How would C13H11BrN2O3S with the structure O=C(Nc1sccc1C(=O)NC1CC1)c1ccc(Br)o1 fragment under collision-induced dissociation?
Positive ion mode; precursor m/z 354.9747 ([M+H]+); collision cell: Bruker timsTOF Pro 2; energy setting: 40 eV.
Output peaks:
	172.9236 <100%>
	191.0043 <42%>
	297.9173 <35%>
	151.9809 <18%>
	218.9998 <14%>
	217.9918 <4%>
	163.0094 <3%>
	116.9335 <2%>
